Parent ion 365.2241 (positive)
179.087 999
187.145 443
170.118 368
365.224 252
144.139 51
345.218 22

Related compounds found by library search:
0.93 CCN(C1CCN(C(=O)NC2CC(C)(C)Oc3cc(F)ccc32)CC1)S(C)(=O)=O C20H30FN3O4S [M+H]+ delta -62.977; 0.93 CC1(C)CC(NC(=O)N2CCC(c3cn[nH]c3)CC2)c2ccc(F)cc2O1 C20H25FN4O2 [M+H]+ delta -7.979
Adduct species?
[M+H]+
Proposed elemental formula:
C20H29FN2O3
Determine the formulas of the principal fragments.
187.145 C9H19N2O2+; 179.087 C11H12FO+; 170.118 C9H16NO2+; 144.139 C8H18NO+
Number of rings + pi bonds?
7
In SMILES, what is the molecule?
COCC1(C)CCN(C(=O)NC2CC(C)(C)Oc3cc(F)ccc32)CC1
Known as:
N-(7-fluoro-2,2-dimethyl-3,4-dihydro-2H-1-benzopyran-4-yl)-4-(methoxymethyl)-4-methylpiperidine-1-carboxamide
MS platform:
Bruker timsTOF Pro 2
Energy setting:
20 eV
Collision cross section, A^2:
191.5
